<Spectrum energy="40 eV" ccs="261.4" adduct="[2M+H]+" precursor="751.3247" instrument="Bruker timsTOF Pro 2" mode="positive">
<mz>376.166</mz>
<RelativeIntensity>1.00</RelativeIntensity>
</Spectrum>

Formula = C22H21N3O3
Fragments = 376.166 C22H22N3O3+
